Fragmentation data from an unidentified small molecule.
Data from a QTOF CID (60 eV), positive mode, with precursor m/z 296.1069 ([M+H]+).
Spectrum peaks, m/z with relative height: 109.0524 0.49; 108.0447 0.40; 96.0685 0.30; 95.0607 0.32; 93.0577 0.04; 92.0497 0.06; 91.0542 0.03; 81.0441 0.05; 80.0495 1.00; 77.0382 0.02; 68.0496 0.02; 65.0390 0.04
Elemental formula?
C13H17N3O3S
Report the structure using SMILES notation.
c1ccc(OCC)c(NS(=O)(=O)c2c(C)n[nH]c2C)c1
